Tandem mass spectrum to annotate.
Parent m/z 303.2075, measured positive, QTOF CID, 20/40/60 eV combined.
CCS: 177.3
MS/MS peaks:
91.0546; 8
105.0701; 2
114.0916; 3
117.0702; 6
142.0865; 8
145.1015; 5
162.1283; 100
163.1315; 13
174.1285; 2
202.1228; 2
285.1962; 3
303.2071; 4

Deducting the [M+H]+ adduct from the precursor gives 303.2075 - 1.0073 = 302.2002 Da.
11 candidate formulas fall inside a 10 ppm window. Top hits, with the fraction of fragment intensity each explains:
C18H26N2O2 +2.6 ppm, 92%
C8H24F2N8O2 +4.0 ppm, 78%
C11H23FN8O +7.7 ppm, 76%
Top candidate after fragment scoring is C18H26N2O2 at +2.6 ppm with RDBE 7.
Here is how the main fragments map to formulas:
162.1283 C11H16N+, loss of C7H11NO2
145.1015 C11H13+, loss of C7H14N2O2
142.0865 C7H12NO2+, loss of C11H15N
117.0702 C9H9+, loss of C9H18N2O2
91.0546 C7H7+, loss of C11H20N2O2; benzyl/tropylium
Which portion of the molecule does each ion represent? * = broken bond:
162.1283 *N1CCC(Cc2ccccc2)C1
145.1015 *CCC(C*)Cc1ccccc1
142.0865 *C(=O)CNC(=O)C(C)(C)C
91.0546 *Cc1ccccc1
This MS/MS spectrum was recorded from O=C(NCC(=O)N1CCC(Cc2ccccc2)C1)C(C)(C)C, which has the formula C18H26N2O2.
